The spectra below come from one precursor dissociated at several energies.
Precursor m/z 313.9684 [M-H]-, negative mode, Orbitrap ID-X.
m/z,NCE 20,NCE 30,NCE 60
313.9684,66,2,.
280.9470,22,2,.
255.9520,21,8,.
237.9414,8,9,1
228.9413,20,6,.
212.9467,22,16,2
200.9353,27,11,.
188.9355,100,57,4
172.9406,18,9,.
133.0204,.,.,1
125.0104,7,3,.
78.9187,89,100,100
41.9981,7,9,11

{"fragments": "280.9470 C9H3BrFN4O-; 228.9413 C7H3BrFN2O-; 212.9467 C7H3BrFN2-; 172.9406 C6H3BrF-; 78.9187 Br-; 41.9981 CNO-", "formula": "C9H7BrFN5O2", "name": "IDO-IN-1", "smiles": "Nc1nonc1C(=Nc1ccc(F)c(Br)c1)NO"}
